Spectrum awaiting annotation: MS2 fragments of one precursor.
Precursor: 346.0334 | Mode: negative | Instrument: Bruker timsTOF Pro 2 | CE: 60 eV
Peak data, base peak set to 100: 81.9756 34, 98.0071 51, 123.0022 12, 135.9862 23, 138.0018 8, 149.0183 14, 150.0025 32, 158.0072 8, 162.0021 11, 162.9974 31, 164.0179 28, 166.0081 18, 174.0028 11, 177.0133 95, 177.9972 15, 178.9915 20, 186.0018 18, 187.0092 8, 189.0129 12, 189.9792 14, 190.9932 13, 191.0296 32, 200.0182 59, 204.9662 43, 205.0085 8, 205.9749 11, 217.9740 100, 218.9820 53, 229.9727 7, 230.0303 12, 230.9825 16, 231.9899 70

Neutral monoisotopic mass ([M-H]-): 346.0334 + 1.0073 = 347.0407 Da
10 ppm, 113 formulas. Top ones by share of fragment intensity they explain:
C12H14FN3O4S2 -0.9 ppm, 99%
C9H12F3N3O6S +2.3 ppm, 95%
C13H18NO4PS2 -2.3 ppm, 98%
C15H13N3O3S2 +2.4 ppm, 100%
C11H12F2N5O2PS -3.1 ppm, 100%
Rather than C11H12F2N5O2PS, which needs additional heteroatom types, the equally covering C15H13N3O3S2 is selected (+2.4 ppm, RDBE 11).
Major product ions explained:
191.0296 C9H7N2OS-, loss of C6H5NO2S
178.9915 C7H3N2O2S-, loss of C8H9NOS
177.0133 C8H5N2OS-, loss of C7H7NO2S
164.0179 C8H6NOS-, loss of C7H6N2O2S
162.9974 C7H3N2OS-, loss of C8H9NO2S
150.0025 C7H4NOS-, loss of C8H8N2O2S
135.9862 C6H2NOS-, loss of C9H10N2O2S
98.0071 C4H4NS-, loss of C11H8N2O3S
81.9756 C3NS-, loss of C12H12N2O3S
So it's Cc1nscc1C(=O)Nc1nc2cc3c(cc2s1)OCCCO3, which fits C15H13N3O3S2.
